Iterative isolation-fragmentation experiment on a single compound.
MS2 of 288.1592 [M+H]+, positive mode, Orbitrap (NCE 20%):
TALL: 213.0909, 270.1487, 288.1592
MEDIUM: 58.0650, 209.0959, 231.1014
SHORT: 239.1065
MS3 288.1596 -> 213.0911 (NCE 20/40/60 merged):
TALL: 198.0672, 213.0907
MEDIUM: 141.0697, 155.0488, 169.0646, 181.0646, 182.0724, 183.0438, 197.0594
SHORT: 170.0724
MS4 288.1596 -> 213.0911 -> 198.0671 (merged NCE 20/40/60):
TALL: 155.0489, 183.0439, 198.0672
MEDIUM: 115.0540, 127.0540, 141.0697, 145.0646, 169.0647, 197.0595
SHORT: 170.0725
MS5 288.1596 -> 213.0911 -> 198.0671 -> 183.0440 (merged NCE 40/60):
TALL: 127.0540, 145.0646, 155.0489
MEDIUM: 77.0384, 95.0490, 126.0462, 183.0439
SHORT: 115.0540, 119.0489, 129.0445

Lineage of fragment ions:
C17H22NO3+ -(C3H9NO)-> C14H13O2+ -(CH3)-> C13H10O2+ -(CH3)-> C12H7O2+
- Determine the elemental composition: C17H21NO3
- Name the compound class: Alkaloids and derivatives > Amaryllidaceae alkaloids > Galanthamine-type amaryllidaceae alkaloids
- Inferred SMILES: COc1ccc2c3c1OC1CC(O)C=CC31CCN(C)C2
- What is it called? Epigalantamine
- Reported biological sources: Narcissus confusus, Lycoris sanguinea, Lycoris radiata and 53 more
